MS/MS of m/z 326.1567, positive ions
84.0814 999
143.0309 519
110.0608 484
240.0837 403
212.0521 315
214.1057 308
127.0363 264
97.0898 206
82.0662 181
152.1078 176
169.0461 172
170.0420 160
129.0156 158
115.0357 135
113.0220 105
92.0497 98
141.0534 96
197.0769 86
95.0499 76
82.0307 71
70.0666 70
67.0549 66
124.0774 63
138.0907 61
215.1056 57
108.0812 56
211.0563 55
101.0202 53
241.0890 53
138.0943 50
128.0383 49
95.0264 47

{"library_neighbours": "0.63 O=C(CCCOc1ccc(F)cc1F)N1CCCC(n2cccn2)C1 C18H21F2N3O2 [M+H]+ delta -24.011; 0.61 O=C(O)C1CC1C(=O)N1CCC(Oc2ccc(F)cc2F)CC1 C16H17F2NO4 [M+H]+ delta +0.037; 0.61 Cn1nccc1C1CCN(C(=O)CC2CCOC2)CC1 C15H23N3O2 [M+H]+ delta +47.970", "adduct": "[M+H]+", "neutral_mass": "325.1489", "formula": "C17H21F2NO3", "fragments": "240.0837 C12H12F2NO2+, 214.1057 C11H14F2NO+, 212.0521 C10H8F2NO2+, 143.0309 C7H5F2O+, 84.0814 C5H10N+", "smiles": "O=C(CCC1CCO1)N1CCC(Oc2ccc(F)cc2F)CC1", "instrument": "Bruker timsTOF Pro 2", "collision_energy": "40 eV", "ccs": "176.0"}
